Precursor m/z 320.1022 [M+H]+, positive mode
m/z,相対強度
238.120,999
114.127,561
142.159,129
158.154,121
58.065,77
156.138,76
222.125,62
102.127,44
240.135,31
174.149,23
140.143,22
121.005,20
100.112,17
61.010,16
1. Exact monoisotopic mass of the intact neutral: 319.0950
2. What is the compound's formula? C9H23NO7P2
3. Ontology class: Organic acids and derivatives > Organic phosphonic acids and derivatives > Bisphosphonates
4. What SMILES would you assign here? CCCCCN(C)CCC(O)(P(=O)(O)O)P(=O)(O)O
5. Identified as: Ibandronic Acid
6. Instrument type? Orbitrap ID-X
7. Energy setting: 30% (normalized)
